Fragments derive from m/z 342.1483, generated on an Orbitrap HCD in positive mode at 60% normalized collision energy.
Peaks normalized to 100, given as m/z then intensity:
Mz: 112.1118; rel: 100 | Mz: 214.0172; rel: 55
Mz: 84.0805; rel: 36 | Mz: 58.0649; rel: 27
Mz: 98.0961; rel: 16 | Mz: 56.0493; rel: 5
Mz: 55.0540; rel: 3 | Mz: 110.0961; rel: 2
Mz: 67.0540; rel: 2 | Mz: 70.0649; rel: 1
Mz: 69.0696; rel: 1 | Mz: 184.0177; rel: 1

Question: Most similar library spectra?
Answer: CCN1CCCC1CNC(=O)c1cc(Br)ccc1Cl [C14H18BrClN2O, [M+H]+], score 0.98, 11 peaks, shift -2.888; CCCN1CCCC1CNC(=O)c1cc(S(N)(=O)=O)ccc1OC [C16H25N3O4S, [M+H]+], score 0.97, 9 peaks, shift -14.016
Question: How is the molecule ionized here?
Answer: [M+H]+
Question: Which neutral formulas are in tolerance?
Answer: C15H23N3O4S (+0.3 ppm), C18H20ClN5 (+0.9 ppm), C13H25F2N3OS2 (+0.9 ppm), C23H19NO2 (-1.6 ppm), C14H21FN5O2P (-2.0 ppm); 28 CHNOPSFCl formulas within 5 ppm
Question: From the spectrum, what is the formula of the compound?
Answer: C15H23N3O4S
Question: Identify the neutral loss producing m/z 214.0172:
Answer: C7H16N2
Question: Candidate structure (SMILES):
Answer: c1(S(N)(=O)=O)ccc(OC)c(C(=O)NCC2CCCN2CC)c1
Question: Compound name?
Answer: Levosulpiride
